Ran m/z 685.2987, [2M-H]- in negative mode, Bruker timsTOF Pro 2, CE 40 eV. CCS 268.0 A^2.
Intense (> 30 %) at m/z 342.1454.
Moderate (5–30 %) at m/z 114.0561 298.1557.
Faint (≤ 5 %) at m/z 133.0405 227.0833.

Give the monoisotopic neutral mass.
343.1532
Elemental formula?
C18H21N3O4
Assign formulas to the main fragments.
342.1454 C18H20N3O4-; 298.1557 C17H20N3O2-; 114.0561 C5H8NO2-
Resolved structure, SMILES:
O=C(O)C1CCCN1C(=O)C1CCN(c2nc3ccccc3o2)CC1
